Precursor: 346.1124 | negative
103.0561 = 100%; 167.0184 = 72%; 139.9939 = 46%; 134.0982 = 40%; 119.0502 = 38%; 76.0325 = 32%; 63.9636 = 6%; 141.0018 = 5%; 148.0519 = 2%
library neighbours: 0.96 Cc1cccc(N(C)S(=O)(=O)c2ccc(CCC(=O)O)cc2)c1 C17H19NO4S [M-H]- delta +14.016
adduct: [M-H]-
candidate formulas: C10H23ClFN5O3S (+0.7 ppm), C18H21NO4S (+1.6 ppm), C15H20ClF2N3O2 (-4.4 ppm), C18H18FNO5 (+8.0 ppm); 72 CHNOPSFCl formulas within 10 ppm
formula: C18H21NO4S
groups: carboxylic acid, aniline nitrogen, sulfonamide, benzene ring
smiles: Cc1ccc(C)c(N(C)S(=O)(=O)c2ccc(CCC(=O)O)cc2)c1
instrument: Bruker timsTOF Pro 2
collision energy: 60 eV
ccs: 178.1
